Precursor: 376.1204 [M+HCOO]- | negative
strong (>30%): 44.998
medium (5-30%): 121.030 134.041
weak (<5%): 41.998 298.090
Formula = C18H18FNO4
Fragments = 134.041 C8H5FN-; 121.030 C7H5O2-; 44.998 CHO2-; 41.998 CNO-
Diagnostic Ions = 41.998 = cyanate
Smiles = COC(=O)c1ccc(C(=O)NCC(OC)c2cccc(F)c2)cc1
Instrument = Orbitrap ID-X
Collision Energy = NCE 60%
